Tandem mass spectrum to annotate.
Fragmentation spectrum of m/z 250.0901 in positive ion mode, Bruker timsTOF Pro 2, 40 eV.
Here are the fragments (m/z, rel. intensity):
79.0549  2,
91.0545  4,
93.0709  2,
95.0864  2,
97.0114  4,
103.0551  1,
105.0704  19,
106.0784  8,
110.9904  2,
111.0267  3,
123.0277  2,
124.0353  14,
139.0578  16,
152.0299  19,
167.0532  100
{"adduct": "[M+H-NH3]+", "formula": "C13H18N2O2S", "smiles": "CC(C)(C)c1ccc(C(=O)NC2(C(N)=O)CC2)s1", "name": "5-tert-butyl-N-(1-carbamoylcyclopropyl)thiophene-2-carboxamide"}
